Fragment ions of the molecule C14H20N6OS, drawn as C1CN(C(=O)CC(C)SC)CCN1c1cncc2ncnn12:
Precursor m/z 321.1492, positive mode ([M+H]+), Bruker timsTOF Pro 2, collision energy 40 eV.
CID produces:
205.120 999
162.078 372
75.027 318
109.051 131
189.089 128
148.063 114
110.085 109
138.092 99
112.076 97
136.088 82
160.075 79
93.045 71
176.092 66
203.106 59
188.095 57
140.108 54
135.066 53
176.104 53
89.042 45
CCS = 171.5
